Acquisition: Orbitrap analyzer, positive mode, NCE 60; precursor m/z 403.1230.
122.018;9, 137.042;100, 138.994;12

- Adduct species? [M+H]+
- Neutral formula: C21H23ClN2O2S
- Molecular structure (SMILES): CSc1ccc(CNC(=O)C2CCCN(C(=O)c3ccccc3Cl)C2)cc1
- Title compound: 1-(2-CHLOROBENZOYL)-N-{[4-(METHYLSULFANYL)PHENYL]METHYL}PIPERIDINE-3-CARBOXAMIDE
